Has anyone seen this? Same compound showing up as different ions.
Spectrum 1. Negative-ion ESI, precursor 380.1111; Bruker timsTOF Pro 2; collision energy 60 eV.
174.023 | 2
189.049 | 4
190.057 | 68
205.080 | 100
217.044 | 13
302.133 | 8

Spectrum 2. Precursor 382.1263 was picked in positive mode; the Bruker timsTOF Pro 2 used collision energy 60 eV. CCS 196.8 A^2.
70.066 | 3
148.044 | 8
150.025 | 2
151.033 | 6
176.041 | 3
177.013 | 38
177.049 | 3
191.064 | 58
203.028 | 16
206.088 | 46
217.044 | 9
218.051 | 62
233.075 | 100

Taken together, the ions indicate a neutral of 381.1184 from 380.1111 as [M-H]-; 381.1190 from 382.1263 as [M+H]+.
FORMULA	C17H23N3O3S2
FRAGMENTS	from the [M-H]- precursor, 302.133 C16H20N3OS-; 217.044 C11H9N2OS-; 205.080 C11H13N2S-; 189.049 C10H9N2S-
SMILES	CC(C)(C)c1nc2ccc(NC(=O)C3CCCN3S(C)(=O)=O)cc2s1
